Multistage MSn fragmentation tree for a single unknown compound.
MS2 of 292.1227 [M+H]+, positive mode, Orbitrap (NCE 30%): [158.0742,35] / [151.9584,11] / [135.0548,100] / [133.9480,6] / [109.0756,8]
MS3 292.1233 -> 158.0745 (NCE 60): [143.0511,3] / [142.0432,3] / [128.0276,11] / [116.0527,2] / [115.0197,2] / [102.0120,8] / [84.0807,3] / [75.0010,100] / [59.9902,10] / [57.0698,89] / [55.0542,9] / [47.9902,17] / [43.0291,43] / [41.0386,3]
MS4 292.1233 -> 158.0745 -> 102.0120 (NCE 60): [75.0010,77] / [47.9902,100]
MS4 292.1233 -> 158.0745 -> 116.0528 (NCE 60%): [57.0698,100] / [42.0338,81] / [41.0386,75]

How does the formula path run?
C13H18N5OS+ -(C7H6N2O)-> C6H12N3S+ -(C4H8)-> C2H4N3S+
C13H18N5OS+ -(C7H6N2O)-> C6H12N3S+ -(CH2N2)-> C5H10NS+
1. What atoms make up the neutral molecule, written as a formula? C13H17N5OS
2. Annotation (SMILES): CC(C)(C)c1nsc(NC(=O)NCc2cccnc2)n1
